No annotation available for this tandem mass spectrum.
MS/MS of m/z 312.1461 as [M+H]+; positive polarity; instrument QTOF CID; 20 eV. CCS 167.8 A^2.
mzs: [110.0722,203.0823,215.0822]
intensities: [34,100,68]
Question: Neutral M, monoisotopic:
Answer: 311.1382
Question: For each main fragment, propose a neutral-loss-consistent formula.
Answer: 215.0822 C12H11N2O2+; 203.0823 C11H11N2O2+; 110.0722 C5H8N3+
Question: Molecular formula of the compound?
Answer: C16H17N5O2
Question: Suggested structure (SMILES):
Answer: Cn1ccc(NCc2c[nH]nc2-c2ccc3c(c2)OCCO3)n1
